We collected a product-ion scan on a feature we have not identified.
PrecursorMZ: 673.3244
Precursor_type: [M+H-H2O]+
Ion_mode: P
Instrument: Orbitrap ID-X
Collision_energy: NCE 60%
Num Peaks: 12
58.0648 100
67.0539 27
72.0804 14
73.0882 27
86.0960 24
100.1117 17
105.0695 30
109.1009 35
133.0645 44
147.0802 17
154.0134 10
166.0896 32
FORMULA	C34H50N4O9S
GROUPS	lactone; lactam; ketone; alcohol; tertiary amine; pyrrolidine
SMILES	CCN(CC)CCS(=O)(=O)C1CCN2C(=O)c3coc(n3)CC(=O)CC(O)C=C(C)C=CCNC(=O)C=CC(C)C(C(C)C)OC(=O)C12
NAME	Dalfopristin
